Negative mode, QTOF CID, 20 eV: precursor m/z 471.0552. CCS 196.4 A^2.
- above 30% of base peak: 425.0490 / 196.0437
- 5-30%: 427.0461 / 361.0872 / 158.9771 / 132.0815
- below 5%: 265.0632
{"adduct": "[M+HCOO]-", "formula": "C19H20Cl2N2O3S", "fragments": "425.0490 C19H19Cl2N2O3S-; 361.0872 C19H19Cl2N2O-; 196.0437 C9H10NO2S-; 158.9771 C7H5Cl2-; 132.0815 C9H10N-", "smiles": "CC(Cc1c(Cl)cccc1Cl)NC(=O)N1CCS(=O)(=O)c2ccccc2C1"}
